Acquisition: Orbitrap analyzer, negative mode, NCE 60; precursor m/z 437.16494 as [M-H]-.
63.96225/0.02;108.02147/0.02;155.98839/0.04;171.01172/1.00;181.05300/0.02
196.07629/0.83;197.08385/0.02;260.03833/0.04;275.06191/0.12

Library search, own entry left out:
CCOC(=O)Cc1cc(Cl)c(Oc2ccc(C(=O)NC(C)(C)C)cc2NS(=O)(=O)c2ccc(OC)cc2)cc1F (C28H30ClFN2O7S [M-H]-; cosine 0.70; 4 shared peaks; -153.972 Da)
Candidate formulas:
C26H22F4N2 (+0.7 ppm), C23H26N4O3S (-0.8 ppm), C19H32Cl2F4O2 (+1.5 ppm), C20H24F6N2O2 (-4.5 ppm); 99 CHNOPSFCl formulas within 5 ppm
Chemical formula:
C23H26N4O3S
Molecular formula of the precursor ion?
C23H25N4O3S-
Substructures:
methoxy; tertiary amine; aniline nitrogen; sulfonamide; benzene ring; pyridine; piperazine
Structure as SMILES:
COc1ccc(S(=O)(=O)Nc2ccc(CN3CCN(c4ccccn4)CC3)cc2)cc1
